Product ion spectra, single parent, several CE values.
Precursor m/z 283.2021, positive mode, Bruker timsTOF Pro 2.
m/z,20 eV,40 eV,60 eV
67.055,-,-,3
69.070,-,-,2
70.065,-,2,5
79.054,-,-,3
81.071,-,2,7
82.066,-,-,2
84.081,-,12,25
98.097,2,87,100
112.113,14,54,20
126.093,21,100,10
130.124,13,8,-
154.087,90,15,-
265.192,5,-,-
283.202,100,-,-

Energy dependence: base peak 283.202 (C15H27N2O3+) at low CE -> 98.097 (C6H12N+) at high CE.
1. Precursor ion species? [M+H]+
2. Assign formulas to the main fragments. 154.087 C8H12NO2+, 130.124 C7H16NO+, 126.093 C7H12NO+, 112.113 C7H14N+, 98.097 C6H12N+, 84.081 C5H10N+
3. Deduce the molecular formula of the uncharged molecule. C15H26N2O3
4. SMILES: C1CCCC(=O)N(CC(=O)N2CCCCC2CCO)C1
